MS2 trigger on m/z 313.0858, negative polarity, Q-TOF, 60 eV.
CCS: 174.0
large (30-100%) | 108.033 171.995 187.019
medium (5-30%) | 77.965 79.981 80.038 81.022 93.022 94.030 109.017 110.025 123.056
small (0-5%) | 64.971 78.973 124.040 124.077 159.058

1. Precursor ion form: [M-H]-
2. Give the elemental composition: C13H18N2O5S
3. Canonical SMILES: COc1cncc(S(=O)(=O)NC2CCCC(C(=O)O)C2)c1
